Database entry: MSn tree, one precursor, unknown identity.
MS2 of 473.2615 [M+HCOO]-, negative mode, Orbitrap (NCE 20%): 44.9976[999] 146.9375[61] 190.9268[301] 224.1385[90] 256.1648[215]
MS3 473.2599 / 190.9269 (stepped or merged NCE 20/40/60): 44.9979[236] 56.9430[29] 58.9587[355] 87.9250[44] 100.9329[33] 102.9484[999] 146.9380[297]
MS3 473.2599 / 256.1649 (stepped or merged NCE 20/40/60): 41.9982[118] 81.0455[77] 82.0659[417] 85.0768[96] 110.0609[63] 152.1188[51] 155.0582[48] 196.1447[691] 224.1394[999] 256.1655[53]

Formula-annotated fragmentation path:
C21H37N4O8-, minus C9H15NO5 gives C12H22N3O3-
1. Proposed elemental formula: C20H36N4O6
2. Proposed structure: C(NC(=O)N1CCN(C(=O)NC(C(=O)OC)C(C)CC)CC1)(C(=O)OC)C(C)CC
